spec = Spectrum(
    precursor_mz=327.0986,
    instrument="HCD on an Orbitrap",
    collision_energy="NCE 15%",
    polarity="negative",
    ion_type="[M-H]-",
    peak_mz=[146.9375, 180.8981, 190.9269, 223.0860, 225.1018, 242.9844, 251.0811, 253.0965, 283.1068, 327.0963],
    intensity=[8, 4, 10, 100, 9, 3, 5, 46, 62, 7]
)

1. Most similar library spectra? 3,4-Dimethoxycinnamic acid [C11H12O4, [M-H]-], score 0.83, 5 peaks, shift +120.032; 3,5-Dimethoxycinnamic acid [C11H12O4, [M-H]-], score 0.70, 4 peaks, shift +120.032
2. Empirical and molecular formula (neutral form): C17H16N2O5
3. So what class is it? Diazanaphthalenes / Naphthyridines
4. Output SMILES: COc1cc2nc(O)c3c(C)nc(C)c(C(=O)O)c3c2cc1OC
5. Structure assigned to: 8,9-dimethoxy-2,4-dimethyl-5-oxo-5,6-dihydrobenzo[c][2,7]naphthyridine-1-carboxylic acid
